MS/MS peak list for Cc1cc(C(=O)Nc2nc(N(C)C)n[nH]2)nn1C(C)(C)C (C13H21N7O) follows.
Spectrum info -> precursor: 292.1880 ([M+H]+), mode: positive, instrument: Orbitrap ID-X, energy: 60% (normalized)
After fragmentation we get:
# High (> 30 %)
109.0394 127.0500
# Mid (5–30 %)
53.0384 128.0929
# Low (≤ 5 %)
57.0697 120.0806 137.0344
